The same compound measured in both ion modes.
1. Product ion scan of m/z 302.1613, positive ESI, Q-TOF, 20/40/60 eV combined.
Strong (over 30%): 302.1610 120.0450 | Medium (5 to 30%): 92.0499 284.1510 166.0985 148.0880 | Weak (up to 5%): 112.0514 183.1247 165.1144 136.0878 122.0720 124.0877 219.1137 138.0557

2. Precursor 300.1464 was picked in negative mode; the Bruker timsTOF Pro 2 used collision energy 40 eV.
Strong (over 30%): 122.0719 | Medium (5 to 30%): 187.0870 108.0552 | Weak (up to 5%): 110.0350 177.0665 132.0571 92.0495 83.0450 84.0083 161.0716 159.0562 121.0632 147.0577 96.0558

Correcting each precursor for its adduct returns 301.1540 from 302.1613 as [M+H]+; 301.1537 from 300.1464 as [M-H]-.
Elemental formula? C15H19N5O2. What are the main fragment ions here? from the [M-H]- precursor, 187.0870 C11H11N2O-, 177.0665 C9H9N2O2-, 122.0719 C6H8N3-, 110.0350 C4H4N3O-, 108.0552 C5H6N3-. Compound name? 4-methyl-N-{[(2R,5S)-5-(3-methyl-1H-1,2,4-triazol-5-yl)oxolan-2-yl]methyl}pyridine-3-carboxamide. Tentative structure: Cc1n[nH]c(C2CCC(CNC(=O)c3cnccc3C)O2)n1.
